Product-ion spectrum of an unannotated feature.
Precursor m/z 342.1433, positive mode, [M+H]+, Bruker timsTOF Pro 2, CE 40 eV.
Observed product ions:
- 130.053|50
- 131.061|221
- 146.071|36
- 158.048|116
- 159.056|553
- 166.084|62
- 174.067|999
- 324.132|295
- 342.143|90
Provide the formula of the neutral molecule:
C16H18F3N3O2
Any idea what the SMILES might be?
N(C(=O)c1ccc2[nH]c(CO)nc2c1)C1CCC(C(F)(F)F)CC1
